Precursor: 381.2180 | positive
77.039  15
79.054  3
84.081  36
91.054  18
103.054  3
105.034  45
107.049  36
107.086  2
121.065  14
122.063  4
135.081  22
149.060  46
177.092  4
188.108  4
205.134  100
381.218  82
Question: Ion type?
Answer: [M+H]+
Question: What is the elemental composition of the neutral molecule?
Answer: C23H28N2O3
Question: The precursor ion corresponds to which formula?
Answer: C23H29N2O3+
Question: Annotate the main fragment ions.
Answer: 205.134 C12H17N2O+; 149.060 C9H9O2+; 107.049 C7H7O+; 105.034 C7H5O+; 84.081 C5H10N+
Question: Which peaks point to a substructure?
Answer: 105.034 = benzoyl, 91.054 = benzyl/tropylium, 84.081 = tetrahydropyridinium (piperidine type), 77.039 = phenyl
Question: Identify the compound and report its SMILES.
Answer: CCOc1ccccc1CCC(=O)N1CCC(NC(=O)c2ccccc2)CC1
Question: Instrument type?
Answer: Bruker timsTOF Pro 2
Question: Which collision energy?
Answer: stepped 20/40/60 eV
Question: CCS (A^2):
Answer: 197.3
